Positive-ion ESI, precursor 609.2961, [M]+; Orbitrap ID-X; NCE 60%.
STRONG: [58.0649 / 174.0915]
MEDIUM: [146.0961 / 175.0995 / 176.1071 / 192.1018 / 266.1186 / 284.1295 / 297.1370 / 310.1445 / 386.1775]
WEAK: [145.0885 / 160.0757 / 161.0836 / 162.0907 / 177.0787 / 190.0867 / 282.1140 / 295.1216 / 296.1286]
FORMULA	C37H41N2O6+
SMILES	COc1cc2c3cc1Oc1cc(ccc1O)CC1c4c(cc(OC)c(O)c4Oc4ccc(cc4)CC3N(C)CC2)CC[N+]1(C)C
NAME	tubocurarine chloride
